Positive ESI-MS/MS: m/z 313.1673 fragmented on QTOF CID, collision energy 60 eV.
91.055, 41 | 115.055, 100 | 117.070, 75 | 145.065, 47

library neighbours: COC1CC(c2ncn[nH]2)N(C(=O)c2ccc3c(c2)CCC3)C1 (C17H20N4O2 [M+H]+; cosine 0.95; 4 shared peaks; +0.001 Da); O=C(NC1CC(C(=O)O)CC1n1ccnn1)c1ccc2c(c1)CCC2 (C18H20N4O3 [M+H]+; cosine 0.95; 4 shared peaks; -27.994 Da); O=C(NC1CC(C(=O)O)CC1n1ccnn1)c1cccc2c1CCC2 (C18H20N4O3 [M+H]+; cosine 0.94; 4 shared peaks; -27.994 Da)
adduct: [M+H]+
formula: C17H20N4O2
precursor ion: C17H21N4O2+
diagnostic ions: 91.055 = benzyl/tropylium
smiles: Cc1n[nH]c(C2CN(C(=O)c3ccc4c(c3)CCC4)CCO2)n1
